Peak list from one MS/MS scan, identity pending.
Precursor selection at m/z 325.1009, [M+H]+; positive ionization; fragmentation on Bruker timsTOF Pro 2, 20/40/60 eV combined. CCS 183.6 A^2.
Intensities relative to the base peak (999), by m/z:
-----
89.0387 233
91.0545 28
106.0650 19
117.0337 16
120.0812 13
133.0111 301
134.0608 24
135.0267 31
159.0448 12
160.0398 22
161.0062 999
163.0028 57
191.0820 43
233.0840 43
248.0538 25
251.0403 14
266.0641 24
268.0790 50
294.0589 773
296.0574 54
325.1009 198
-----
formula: C18H16N2O2S
name: N-[2-methyl-5-(methylcarbamoyl)phenyl]-1-benzothiophene-3-carboxamide
smiles: CNC(=O)c1ccc(C)c(NC(=O)c2csc3ccccc23)c1
